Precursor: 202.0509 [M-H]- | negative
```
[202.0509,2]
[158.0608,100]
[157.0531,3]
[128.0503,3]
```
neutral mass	203.0582
formula	C11H9NO3
fragments	158.0608 C10H8NO-, 128.0503 C9H6N-
class	Quinolines and derivatives
smiles	O=C(O)Cn1ccc(=O)c2ccccc21
instrument	Orbitrap ID-X
collision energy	NCE 20%
